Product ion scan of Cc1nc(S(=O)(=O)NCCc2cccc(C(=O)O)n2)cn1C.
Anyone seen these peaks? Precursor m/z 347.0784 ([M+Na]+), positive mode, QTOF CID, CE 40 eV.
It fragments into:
      M/Z        RA       Ion
-----------------------------
  205.029      0.13
  206.037      0.16 C7H9N3NaOS+
  234.032      0.25
  250.027      0.09
  275.059      0.10 C12H11N4O2S+
  303.090      1.00 C12H16N4NaO2S+
  319.084      0.14 C12H16N4NaO3S+
  347.080      0.04 C13H16N4NaO4S+
